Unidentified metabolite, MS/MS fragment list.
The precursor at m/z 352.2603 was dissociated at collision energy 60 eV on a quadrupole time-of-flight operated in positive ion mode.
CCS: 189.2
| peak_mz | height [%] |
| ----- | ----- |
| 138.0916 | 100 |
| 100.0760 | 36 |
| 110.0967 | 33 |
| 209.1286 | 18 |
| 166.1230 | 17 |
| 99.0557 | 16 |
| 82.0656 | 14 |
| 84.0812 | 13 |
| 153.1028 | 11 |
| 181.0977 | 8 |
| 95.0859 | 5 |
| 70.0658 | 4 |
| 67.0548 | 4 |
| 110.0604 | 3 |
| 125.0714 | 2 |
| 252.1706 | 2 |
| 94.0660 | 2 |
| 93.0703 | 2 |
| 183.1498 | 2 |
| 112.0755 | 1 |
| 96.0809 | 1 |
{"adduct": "[M+H]+", "neutral_mass": "351.2522", "precursor_ion": "C19H34N3O3+", "formula": "C19H33N3O3", "rdbe": "5", "groups": "lactam, urea, piperidine", "smiles": "O=C(NCCOC1CCCCC1)N1CCC(N2CCCCC2=O)CC1", "name": "N-[2-(cyclohexyloxy)ethyl]-2-oxo-[1,4'-bipiperidine]-1'-carboxamide"}
